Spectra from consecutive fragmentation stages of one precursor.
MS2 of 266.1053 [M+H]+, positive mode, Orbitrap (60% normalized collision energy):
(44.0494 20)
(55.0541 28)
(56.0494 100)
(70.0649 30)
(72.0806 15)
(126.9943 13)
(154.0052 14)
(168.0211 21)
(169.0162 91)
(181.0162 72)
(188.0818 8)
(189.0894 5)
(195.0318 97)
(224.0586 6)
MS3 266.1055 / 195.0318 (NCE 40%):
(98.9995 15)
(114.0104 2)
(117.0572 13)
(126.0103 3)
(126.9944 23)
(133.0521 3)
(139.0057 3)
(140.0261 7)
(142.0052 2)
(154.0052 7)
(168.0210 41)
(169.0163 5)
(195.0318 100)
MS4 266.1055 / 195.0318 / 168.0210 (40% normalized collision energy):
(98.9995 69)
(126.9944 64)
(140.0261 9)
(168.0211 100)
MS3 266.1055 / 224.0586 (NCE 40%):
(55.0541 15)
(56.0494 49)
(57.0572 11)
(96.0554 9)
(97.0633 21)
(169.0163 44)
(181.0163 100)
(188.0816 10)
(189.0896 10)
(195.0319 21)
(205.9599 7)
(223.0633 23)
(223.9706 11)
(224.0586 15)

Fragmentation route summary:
C13H17ClN3O+, minus C4H9N gives C9H8ClN2O+, minus CHN gives C8H7ClNO+
C13H17ClN3O+, minus C3H6 gives C10H11ClN3O+
Give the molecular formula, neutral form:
C13H16ClN3O
Translate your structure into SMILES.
CC1CCN(c2nc3cc(Cl)ccc3o2)CCN1
